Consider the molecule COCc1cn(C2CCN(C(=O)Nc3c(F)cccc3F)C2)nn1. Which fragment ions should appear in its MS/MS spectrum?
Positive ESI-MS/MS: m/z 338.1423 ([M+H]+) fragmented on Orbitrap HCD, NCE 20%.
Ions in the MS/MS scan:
70.0650:999[C4H8N+] 94.0650:187 112.0392:102 123.0916:294 149.0709:161[C8H9N2O+] 181.0971:228 209.1032:133[C9H13N4O2+] 225.0833:239[C11H11F2N2O+]
